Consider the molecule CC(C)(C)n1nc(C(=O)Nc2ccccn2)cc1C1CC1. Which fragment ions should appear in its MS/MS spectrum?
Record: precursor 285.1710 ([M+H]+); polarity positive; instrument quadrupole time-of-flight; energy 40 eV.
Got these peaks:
mz	Abund
77.039	9.7
78.035	7.0
95.061	23.1
135.056	100.0
211.099	12.5
